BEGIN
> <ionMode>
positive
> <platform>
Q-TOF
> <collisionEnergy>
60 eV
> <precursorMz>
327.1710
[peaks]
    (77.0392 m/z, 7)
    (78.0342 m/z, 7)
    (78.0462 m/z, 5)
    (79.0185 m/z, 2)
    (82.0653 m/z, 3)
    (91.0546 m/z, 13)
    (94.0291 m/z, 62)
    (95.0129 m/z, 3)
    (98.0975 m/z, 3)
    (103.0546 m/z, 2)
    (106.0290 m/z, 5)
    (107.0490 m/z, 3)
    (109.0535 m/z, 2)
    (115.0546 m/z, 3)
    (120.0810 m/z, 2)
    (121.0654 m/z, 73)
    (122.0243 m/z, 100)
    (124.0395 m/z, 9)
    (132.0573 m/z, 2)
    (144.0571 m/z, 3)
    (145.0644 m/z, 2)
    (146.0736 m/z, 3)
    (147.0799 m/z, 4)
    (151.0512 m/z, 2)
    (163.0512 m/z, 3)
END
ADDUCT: [M+H]+
NEUTRAL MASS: 326.1630
PRECURSOR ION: C19H23N2O3+
FRAGMENTS: 124.0395 C6H6NO2+; 122.0243 C6H4NO2+; 121.0654 C8H9O+; 94.0291 C5H4NO+; 91.0546 C7H7+
DIAGNOSTIC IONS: 121.0654 = methoxybenzyl; 91.0546 = benzyl/tropylium; 77.0392 = phenyl
FORMULA: C19H22N2O3
RDBE: 10
GROUPS: amide; phenol; methoxy; benzene ring; pyridine; piperidine
SMILES: COc1ccc(CC2CCN(C(=O)c3ccc(O)nc3)CC2)cc1
